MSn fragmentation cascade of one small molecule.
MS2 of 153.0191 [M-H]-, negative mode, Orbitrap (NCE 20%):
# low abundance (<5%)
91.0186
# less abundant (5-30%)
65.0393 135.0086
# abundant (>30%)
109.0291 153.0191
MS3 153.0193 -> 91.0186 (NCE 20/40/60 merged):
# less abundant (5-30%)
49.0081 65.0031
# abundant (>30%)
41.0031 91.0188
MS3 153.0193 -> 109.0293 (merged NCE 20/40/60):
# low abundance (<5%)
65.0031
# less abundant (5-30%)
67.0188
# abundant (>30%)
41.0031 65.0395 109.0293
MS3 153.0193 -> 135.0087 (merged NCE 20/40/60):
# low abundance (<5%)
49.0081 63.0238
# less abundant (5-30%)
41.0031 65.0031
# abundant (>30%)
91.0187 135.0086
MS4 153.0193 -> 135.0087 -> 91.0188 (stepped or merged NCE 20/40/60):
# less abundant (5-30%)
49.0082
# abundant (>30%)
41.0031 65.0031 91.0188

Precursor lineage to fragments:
C7H5O4- -(CH2O3)-> C6H3O-
C7H5O4- -(CO2)-> C6H5O2-
C7H5O4- -(H2O)-> C7H3O3- -(CO2)-> C6H3O-
{"formula": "C7H6O4", "smiles": "c1(C(=O)O)c(O)cccc1O", "name": "2,6-DIHYDROXYBENZOIC ACID", "reported_from": "Olea europaea"}
